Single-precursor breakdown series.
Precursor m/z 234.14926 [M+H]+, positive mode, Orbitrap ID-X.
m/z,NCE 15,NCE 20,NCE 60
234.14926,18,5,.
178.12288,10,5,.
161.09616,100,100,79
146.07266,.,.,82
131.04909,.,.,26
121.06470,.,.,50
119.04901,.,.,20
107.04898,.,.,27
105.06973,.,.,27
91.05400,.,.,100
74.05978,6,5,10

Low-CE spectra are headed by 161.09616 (C11H13O+); high-CE spectra are headed by 91.05400 (C7H7+).
FRAGMENTS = 161.09616 C11H13O+; 146.07266 C10H10O+; 131.04909 C9H7O+; 121.06470 C8H9O+; 119.04901 C8H7O+; 107.04898 C7H7O+; 105.06973 C8H9+; 91.05400 C7H7+
FORMULA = C14H19NO2
SMILES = C(C)C(=O)NC1CCc2cccc(OC)c2C1
NAME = 8-M-PDOT
